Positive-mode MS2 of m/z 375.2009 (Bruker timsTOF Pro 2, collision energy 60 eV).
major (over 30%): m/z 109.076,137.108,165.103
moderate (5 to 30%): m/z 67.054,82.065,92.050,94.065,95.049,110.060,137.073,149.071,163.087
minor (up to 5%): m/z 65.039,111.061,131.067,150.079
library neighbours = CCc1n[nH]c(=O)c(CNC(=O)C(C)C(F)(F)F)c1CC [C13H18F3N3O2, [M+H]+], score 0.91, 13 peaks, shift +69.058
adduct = [M+H]+
formula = C17H25F3N4O2
smiles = CCc1n[nH]c(=O)c(CNC(=O)NC2CCC(C(F)(F)F)CC2)c1CC
